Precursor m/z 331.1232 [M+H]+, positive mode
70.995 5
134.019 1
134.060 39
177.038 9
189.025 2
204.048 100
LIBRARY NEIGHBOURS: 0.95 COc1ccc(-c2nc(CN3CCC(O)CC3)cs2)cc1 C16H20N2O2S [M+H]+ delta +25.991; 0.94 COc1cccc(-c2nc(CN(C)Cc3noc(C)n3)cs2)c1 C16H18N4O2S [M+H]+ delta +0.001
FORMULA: C16H18N4O2S
PRECURSOR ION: C16H19N4O2S+
SMILES: COc1ccc(-c2nc(CN(C)Cc3noc(C)n3)cs2)cc1
INSTRUMENT: Bruker timsTOF Pro 2
COLLISION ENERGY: 40 eV
CCS: 175.8
